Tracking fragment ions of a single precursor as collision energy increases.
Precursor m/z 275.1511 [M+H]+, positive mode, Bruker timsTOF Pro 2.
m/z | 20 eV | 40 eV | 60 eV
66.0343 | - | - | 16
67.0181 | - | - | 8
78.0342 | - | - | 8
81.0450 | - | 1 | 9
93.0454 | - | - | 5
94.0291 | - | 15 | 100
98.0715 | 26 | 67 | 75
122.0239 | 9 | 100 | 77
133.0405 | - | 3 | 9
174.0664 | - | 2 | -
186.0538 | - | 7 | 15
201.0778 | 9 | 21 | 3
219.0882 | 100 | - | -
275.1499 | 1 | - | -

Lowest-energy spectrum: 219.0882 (C10H11N4O2+) on top. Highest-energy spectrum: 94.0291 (C5H4NO+) on top.
Q: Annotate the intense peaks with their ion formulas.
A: 219.0882 C10H11N4O2+, 201.0778 C10H9N4O+, 122.0239 C6H4NO2+, 98.0715 C4H8N3+, 94.0291 C5H4NO+, 66.0343 C4H4N+
Q: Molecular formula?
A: C14H18N4O2
Q: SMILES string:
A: Cc1cc(NC(=O)c2cccnc2O)n(C(C)(C)C)n1
